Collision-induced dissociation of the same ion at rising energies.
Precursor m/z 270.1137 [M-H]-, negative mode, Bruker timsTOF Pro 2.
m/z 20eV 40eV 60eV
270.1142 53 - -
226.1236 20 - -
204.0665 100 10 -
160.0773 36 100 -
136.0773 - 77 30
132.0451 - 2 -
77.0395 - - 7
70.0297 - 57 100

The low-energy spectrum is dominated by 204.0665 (C11H10NO3-), the high-energy spectrum by 70.0297 (C3H4NO-).
{"fragments": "226.1236 C15H16NO-, 204.0665 C11H10NO3-, 160.0773 C10H10NO-, 136.0773 C8H10NO-, 70.0297 C3H4NO-", "formula": "C16H17NO3", "smiles": "O=C(O)c1cccc(CNC(=O)C2CC3C=CC2C3)c1", "name": "3-[({bicyclo[2.2.1]hept-5-en-2-yl}formamido)methyl]benzoic acid"}
